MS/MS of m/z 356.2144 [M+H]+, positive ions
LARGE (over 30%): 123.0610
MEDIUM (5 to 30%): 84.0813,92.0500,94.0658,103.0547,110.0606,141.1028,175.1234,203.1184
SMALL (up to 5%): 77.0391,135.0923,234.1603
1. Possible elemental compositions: C21H26FN3O (+3.2 ppm), C12H30ClN7O3 (-7.7 ppm), C20H34ClNS (-8.2 ppm), C15H31F2N3O2S (-9.5 ppm); 32 CHNOPSFCl formulas within 10 ppm
2. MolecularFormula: C21H26FN3O
3. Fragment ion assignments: 141.1028 C7H13N2O+, 123.0610 C8H8F+, 103.0547 C8H7+
4. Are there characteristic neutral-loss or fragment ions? 84.0813 = tetrahydropyridinium (piperidine type), 77.0391 = phenyl
5. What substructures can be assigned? amide; tertiary amine; benzene ring; pyridine; piperidine; aryl fluoride
6. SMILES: CC(c1ccc(F)cc1)N(C)C(=O)C1CCCN(Cc2cccnc2)C1
7. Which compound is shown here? N-[1-(4-fluorophenyl)ethyl]-N-methyl-1-[(pyridin-3-yl)methyl]piperidine-3-carboxamide
8. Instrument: Bruker timsTOF Pro 2
9. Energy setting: 40 eV
10. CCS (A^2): 188.2
